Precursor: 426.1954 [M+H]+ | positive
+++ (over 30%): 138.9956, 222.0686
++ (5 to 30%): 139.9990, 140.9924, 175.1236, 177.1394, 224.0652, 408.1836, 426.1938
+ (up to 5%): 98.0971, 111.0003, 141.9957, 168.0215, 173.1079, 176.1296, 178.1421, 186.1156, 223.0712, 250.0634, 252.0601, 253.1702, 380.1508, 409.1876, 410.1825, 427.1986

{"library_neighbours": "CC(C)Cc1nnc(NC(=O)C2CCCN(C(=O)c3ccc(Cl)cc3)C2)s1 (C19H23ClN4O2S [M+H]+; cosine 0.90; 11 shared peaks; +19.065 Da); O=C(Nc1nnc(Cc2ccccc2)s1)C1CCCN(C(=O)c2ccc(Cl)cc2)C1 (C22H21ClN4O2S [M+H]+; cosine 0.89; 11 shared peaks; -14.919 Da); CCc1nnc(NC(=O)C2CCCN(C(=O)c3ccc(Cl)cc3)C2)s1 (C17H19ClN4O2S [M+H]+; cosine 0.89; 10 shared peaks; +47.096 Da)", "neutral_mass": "425.1870", "candidate_formulas": "C24H28ClN3O2 (+2.6 ppm), C16H32ClN5O4S (+4.2 ppm), C15H29FN5O6P (+9.8 ppm); 121 CHNOPSFCl formulas within 10 ppm", "formula": "C24H28ClN3O2", "rdbe": "12", "smiles": "O=C(Nc1ccccc1N1CCCCC1)C1CCN(C(=O)c2ccc(Cl)cc2)CC1", "instrument": "Bruker timsTOF Pro 2", "collision_energy": "40 eV", "ccs": "199.5"}
